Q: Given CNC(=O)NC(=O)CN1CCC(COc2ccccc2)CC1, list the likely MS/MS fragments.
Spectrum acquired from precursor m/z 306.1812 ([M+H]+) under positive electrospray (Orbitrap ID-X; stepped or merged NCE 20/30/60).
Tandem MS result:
tall [above 30% of base peak]:
110.096,204.138,275.139
medium [5-30%]:
68.049,82.065,83.073,95.073,96.080,181.097,249.160,306.181
short [below 5%]:
42.034,67.054,70.065,81.070,99.055,107.049,108.080,111.104,155.118
